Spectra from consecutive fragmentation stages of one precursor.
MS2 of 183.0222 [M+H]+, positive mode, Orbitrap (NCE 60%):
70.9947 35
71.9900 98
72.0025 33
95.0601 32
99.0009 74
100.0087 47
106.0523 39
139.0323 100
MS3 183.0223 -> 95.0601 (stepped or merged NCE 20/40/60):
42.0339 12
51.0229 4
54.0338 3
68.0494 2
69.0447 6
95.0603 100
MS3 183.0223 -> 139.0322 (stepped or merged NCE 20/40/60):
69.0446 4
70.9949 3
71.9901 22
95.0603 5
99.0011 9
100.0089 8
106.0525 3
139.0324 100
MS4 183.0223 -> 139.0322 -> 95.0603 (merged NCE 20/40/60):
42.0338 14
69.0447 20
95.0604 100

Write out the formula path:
C7H7N2O2S+ -(CO2)-> C6H7N2S+ -(CS)-> C5H7N2+
Molecular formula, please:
C7H6N2O2S
Give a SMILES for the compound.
Cc1csc2ncc(C(=O)O)n12
